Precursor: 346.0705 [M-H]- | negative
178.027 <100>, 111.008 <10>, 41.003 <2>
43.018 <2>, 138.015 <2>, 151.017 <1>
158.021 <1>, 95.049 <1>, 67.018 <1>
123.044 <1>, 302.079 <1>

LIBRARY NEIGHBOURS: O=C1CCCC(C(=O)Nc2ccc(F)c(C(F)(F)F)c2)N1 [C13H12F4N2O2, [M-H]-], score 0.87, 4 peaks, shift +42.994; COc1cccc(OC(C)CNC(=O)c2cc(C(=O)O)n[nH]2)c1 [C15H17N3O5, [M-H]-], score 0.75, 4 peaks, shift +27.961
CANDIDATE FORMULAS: C15H13F4NO4 (-0.8 ppm), C12H14FN3O8 (+3.7 ppm), C10H17ClF3N5OS (-4.8 ppm), C11H15FN5O5P (-4.9 ppm); 52 CHNOPSFCl formulas within 5 ppm
FORMULA: C15H13F4NO4
PRECURSOR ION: C15H12F4NO4-
SMILES: O=C(O)C1C2CCC(O2)C1C(=O)Nc1ccc(F)c(C(F)(F)F)c1
INSTRUMENT: Orbitrap ID-X
COLLISION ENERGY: NCE 60
